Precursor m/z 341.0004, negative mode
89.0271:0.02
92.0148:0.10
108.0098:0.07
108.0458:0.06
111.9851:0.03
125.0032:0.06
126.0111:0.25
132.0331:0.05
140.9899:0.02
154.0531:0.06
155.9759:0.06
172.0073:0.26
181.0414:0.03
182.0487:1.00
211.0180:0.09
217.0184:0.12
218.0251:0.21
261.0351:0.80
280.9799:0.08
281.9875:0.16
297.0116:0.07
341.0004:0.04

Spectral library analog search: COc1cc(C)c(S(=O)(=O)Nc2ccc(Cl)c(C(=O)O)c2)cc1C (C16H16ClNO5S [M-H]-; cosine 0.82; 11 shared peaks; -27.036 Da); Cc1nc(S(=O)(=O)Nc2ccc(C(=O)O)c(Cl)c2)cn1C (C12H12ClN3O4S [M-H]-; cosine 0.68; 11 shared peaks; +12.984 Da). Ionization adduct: [M-H]-. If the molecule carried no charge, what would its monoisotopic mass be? 342.0077. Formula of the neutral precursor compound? C13H11ClN2O5S. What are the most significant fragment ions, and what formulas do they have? 281.9875 C11H7ClN2O3S-, 261.0351 C12H9N2O3S-, 172.0073 C6H6NO3S-, 126.0111 C6H5ClN-, 92.0148 C5H2NO-. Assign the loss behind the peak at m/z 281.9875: C2H3O2. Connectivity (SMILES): COc1ccc(S(=O)(=O)Nc2ccc(Cl)c(C(=O)O)c2)cn1. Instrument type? Bruker timsTOF Pro 2. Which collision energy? 40 eV. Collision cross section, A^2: 172.9.
